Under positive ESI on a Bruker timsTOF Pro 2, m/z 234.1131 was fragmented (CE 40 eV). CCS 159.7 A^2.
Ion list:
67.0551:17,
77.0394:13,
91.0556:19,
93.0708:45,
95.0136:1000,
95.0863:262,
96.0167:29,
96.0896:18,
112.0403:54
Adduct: [M+H-CH3OH]+
Neutral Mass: 265.1314
Precursor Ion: C13H16NO3+
Formula: C14H19NO4
Groups: ester; amide; methoxy; furan
Smiles: COC(=O)C1(CNC(=O)c2ccoc2)CCCCC1
